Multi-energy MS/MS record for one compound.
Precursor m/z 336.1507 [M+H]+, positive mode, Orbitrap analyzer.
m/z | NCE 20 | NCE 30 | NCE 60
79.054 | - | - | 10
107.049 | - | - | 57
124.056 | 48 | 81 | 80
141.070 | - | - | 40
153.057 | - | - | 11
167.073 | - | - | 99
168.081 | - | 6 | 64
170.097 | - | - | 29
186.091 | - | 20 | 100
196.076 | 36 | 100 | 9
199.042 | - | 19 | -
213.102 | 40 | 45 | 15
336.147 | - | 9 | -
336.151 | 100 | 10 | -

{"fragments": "213.102 C13H13N2O+; 196.076 C13H10NO+; 170.097 C12H12N+; 168.081 C12H10N+; 167.073 C12H9N+; 153.057 C11H7N+; 124.056 C7H7FN+", "formula": "C20H18FN3O", "smiles": "Cc1cccc(-c2cncc(C(=O)NC(C)c3ncccc3F)c2)c1"}
